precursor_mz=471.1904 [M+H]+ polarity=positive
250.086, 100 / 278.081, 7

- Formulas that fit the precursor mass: C18H28Cl2N10O (+1.4 ppm), C28H26N2O5 (-2.2 ppm), C28H32ClFOS (-3.2 ppm), C19H35Cl2F3O5 (+3.7 ppm), C15H25F3N8O6 (-3.8 ppm); 139 CHNOPSFCl formulas within 5 ppm
- Give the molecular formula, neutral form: C28H26N2O5
- Top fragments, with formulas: 278.081 C17H12NO3+, 250.086 C16H12NO2+
- Proposed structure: c1ccccc1CC(C(=O)Nc1ccc(C(=O)OCCCC)cc1)N1C(=O)c2ccccc2C1=O
- MS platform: Orbitrap ID-X
- Which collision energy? NCE 20%
